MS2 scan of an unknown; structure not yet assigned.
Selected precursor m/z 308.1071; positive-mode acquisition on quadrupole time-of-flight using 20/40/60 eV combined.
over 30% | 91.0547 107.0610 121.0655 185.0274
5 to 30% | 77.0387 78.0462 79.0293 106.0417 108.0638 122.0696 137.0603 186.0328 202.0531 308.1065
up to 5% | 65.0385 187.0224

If [M+H]+ is correct, the neutral compound is 308.1071 - 1.0073 = 307.0998 Da.
formula_candidates=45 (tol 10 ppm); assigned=C14H17N3O3S; error=+2.5 ppm; rdbe=8
Product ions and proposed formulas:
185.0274 C8H9O3S+, loss of C6H9N3
121.0655 C8H9O+, loss of C6H9N3O2S
107.0610 C6H7N2+, loss of C8H11NO3S
91.0547 C7H7+, loss of C7H11N3O3S
77.0387 C6H5+, loss of C8H13N3O3S; phenyl
Structural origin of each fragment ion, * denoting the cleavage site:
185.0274 *S(=O)(=O)c1ccc(OC)cc1C
121.0655 *c1ccc(OC)cc1C
107.0610 *C(C)c1cnccn1
91.0547 *c1ccc(*)c(C)c1
Output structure COc1ccc(S(=O)(=O)NC(C)c2cnccn2)c(C)c1, formula C14H17N3O3S.
